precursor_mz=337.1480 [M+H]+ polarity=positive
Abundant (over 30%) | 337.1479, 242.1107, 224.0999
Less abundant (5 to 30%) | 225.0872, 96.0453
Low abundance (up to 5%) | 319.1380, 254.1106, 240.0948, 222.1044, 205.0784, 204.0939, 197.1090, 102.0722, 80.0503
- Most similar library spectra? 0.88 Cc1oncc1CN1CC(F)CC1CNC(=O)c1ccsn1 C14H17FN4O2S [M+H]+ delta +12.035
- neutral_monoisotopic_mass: 336.1398
- Formulas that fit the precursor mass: C18H22ClFN2O (+0.8 ppm), C11H24N6O2S2 (+1.5 ppm), C16H18F2N4O2 (+2.8 ppm), C17H27Cl2FO (-4.7 ppm); 53 CHNOPSFCl formulas within 10 ppm
- Molecular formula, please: C16H18F2N4O2
- Parent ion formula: C16H19F2N4O2+
- MS2 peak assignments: 242.1107 C11H14F2N3O+, 224.0999 C11H12F2N3+, 102.0722 C5H9FN+
- Inferred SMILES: Fc1ccc(C(=O)NCC2CC(F)CN2Cc2cnoc2C)nc1
- Instrument: Bruker timsTOF Pro 2
- Energy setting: 20 eV
- CCS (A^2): 175.0
